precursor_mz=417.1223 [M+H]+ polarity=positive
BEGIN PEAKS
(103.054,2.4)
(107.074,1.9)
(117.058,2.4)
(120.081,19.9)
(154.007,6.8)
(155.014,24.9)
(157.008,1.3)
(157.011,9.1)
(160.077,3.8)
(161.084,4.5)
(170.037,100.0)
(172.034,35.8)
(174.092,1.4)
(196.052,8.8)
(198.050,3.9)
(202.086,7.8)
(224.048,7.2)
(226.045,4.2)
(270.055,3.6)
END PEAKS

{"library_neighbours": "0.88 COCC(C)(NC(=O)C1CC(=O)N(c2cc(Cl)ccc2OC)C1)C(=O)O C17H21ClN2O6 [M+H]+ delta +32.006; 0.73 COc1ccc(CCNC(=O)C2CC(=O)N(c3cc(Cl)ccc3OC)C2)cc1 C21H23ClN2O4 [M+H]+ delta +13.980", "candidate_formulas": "C21H21ClN2O5 (+2.7 ppm), C12H26ClN6O4PS (-2.9 ppm), C20H21N2O6P (+3.1 ppm), C21H21ClF4O2 (-3.8 ppm), C12H20F3N6O5P (-8.3 ppm); 226 CHNOPSFCl formulas within 10 ppm", "formula": "C21H21ClN2O5", "smiles": "COc1ccc(Cl)cc1N1CC(C(=O)NC(Cc2ccccc2)C(=O)O)CC1=O", "instrument": "Bruker timsTOF Pro 2", "collision_energy": "40 eV", "ccs": "194.1"}
